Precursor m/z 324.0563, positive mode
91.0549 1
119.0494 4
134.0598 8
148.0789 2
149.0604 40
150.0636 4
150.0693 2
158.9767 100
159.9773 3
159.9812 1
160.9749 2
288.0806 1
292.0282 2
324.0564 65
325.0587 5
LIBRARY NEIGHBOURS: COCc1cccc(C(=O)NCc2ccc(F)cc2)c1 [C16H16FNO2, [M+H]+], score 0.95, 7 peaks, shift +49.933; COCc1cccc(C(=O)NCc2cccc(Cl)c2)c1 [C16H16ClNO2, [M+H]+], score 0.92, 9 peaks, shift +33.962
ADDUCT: [M+H]+
FORMULA: C16H15Cl2NO2
SMILES: COCc1cccc(C(=O)NCc2ccc(Cl)cc2Cl)c1
INSTRUMENT: Bruker timsTOF Pro 2
COLLISION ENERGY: 20 eV
CCS: 177.2
